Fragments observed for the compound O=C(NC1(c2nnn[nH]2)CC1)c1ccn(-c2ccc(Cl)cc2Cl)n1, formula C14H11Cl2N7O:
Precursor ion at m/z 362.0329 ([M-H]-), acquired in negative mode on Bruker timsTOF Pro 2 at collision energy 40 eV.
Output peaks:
(139.0296, 0.465) C9H3N2-
(159.9722, 0.130)
(175.0067, 0.736) C9H4ClN2-
(183.9726, 0.106)
(183.9780, 0.027)
(210.9837, 1.000) C9H5Cl2N2-
Collision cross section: 189.5
